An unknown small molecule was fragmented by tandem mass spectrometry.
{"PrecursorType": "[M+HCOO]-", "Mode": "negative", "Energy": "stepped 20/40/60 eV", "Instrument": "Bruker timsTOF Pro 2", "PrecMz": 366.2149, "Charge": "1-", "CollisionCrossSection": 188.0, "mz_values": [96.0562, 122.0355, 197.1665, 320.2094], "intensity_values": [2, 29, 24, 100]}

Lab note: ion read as [M+HCOO]-, so M = 366.2149 - 44.9982 = 321.2167 Da.
10 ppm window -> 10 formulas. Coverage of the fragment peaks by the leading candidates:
C16H27N5O2 +0.7 ppm, 100%
C13H28FN5O3 -2.9 ppm, 81%
C11H28ClN9 +3.4 ppm, 81%
C14H26F3N5 +8.3 ppm, 81%
Fragments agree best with C16H27N5O2, which has 6 rings plus double bonds and a +0.7 ppm error.
With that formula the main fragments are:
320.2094 C16H26N5O2-, loss of formic acid from the adduct (CH2O2)
197.1665 C11H21N2O-, loss of C6H7N3O3
122.0355 C5H4N3O-, loss of C12H24N2O3
Assign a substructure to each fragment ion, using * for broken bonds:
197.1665 *N1C(C)CN(C(=O)C(C)(C)C)CC1C
122.0355 *C(=O)Cc1cnnn1C
The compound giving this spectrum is 1-{3,5-dimethyl-4-[2-(1-methyl-1H-1,2,3-triazol-5-yl)acetyl]piperazin-1-yl}-2,2-dimethylpropan-1-one, C16H27N5O2, SMILES CC1CN(C(=O)C(C)(C)C)CC(C)N1C(=O)Cc1cnnn1C.
